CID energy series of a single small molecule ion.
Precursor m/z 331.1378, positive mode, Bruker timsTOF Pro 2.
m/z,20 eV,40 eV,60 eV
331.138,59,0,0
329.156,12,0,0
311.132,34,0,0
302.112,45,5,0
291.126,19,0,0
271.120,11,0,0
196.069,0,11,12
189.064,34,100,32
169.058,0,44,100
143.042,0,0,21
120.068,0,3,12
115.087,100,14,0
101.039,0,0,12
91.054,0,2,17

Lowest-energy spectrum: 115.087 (C5H11N2O+) on top. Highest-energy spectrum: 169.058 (C8H7F2N2+) on top.
1. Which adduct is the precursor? [M+H]+
2. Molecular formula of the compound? C14H17F3N4O2
3. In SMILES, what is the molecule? CCN1CN(C(=O)C2CCc3[nH]nc(C(F)(F)F)c3C2)CC1=O
4. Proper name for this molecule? 3-ethyl-1-[3-(trifluoromethyl)-4,5,6,7-tetrahydro-1H-indazole-5-carbonyl]imidazolidin-4-one
